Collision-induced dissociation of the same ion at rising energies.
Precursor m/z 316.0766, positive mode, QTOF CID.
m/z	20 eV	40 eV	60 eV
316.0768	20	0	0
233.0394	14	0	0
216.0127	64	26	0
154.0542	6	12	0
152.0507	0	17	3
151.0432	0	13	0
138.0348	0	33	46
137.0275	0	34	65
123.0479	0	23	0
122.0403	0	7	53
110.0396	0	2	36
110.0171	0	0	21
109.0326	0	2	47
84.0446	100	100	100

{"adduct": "[M+H]+", "fragments": "233.0394 C8H10FN2O3S+, 216.0127 C8H7FNO3S+, 152.0507 C8H7FNO+, 138.0348 C7H5FNO+, 122.0403 C7H5FN+, 110.0396 C6H5FN+, 84.0446 C4H6NO+", "formula": "C12H14FN3O4S", "smiles": "CS(=O)(=O)Nc1ccc(F)cc1C(=O)NC1CNC(=O)C1", "name": "5-fluoro-2-methanesulfonamido-N-(5-oxopyrrolidin-3-yl)benzamide"}
